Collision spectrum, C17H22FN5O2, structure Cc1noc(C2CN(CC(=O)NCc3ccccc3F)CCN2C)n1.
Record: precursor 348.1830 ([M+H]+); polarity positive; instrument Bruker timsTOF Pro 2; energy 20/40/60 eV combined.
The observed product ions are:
264.151: 1.00
111.092: 0.35
98.084: 0.49
97.077: 0.08
83.061: 0.08
82.066: 0.03
CCS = 183.3
